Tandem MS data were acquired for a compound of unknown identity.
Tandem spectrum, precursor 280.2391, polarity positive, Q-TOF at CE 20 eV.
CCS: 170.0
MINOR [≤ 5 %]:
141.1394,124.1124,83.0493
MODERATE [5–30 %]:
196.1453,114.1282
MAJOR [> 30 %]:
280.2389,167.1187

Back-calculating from [M+H]+, 280.2391 - 1.0073 yields a neutral mass of 279.2318 Da.
Exam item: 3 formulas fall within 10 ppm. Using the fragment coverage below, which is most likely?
C13H30FN3O2 -1.4 ppm, 13%
C16H29N3O +2.7 ppm, 100%
C9H26FN9 +8.2 ppm, 15%
m/z 167.1187 cannot arise from C9H26FN9, but from C16H29N3O it is readily C9H15N2O+.
We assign C16H29N3O, which fits the MS/MS peaks best (+2.7 ppm; RDBE = 4).
Going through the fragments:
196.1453 C10H18N3O+, loss of C6H12
167.1187 C9H15N2O+, loss of C7H15N
124.1124 C8H14N+, loss of C8H16N2O
114.1282 C7H16N+, loss of C9H14N2O
Parts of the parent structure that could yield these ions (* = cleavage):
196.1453 *CN(*)C(=O)NC1CCN(C2CC2)CC1
167.1187 *C(=O)NC1CCN(C2CC2)CC1
124.1124 *C1CCN(C2CC2)CC1
114.1282 *N1CC(C)(C)C1(C)C
Our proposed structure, C1(NC(=O)N2CC(C)(C)C2(C)C)CCN(C2CC2)CC1, matches the formula C16H29N3O.
